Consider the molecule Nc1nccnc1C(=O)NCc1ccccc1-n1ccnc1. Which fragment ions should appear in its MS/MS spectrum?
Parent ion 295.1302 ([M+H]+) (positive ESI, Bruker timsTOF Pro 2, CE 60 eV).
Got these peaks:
#1 67.0298; 6
#2 77.0394; 30
#3 89.0394; 9
#4 94.0406; 14
#5 102.0475; 3
#6 103.0549; 94
#7 115.0423; 4
#8 116.0500; 15
#9 128.0499; 8
#10 129.0577; 11
#11 130.0657; 85
#12 155.0610; 24
#13 156.0688; 100
